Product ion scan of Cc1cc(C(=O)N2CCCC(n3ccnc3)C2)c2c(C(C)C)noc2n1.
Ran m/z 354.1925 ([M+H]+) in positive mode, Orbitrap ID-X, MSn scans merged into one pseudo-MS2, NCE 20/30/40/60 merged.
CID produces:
    354.192 ... 70
    312.146 ... 9
    286.155 ... 86
    244.108 ... 39
    203.081 ... 100
    201.066 ... 8
    185.071 ... 21
    179.045 ... 16
    163.050 ... 7
    134.060 ... 7
    133.040 ... 11
    130.065 ... 8
    106.065 ... 7
    95.049 ... 9
    94.029 ... 7
    79.054 ... 6
